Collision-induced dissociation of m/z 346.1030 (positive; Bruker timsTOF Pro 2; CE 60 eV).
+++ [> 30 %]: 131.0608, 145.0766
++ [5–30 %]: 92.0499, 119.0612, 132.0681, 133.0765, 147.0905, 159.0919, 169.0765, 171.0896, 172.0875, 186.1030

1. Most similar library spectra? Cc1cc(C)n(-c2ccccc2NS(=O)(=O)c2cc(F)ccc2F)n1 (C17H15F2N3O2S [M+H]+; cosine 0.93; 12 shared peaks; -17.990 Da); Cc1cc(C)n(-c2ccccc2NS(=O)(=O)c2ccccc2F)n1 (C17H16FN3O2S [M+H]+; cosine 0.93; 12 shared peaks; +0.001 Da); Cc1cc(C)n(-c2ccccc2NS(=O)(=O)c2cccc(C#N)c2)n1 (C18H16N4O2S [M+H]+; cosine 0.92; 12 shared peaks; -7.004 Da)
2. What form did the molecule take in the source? [M+H]+
3. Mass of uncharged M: 345.0947
4. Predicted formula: C17H16FN3O2S
5. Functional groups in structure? aniline nitrogen, sulfonamide, benzene ring, pyrazole, aryl fluoride
6. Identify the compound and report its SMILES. Cc1cc(C)n(-c2ccccc2NS(=O)(=O)c2cccc(F)c2)n1
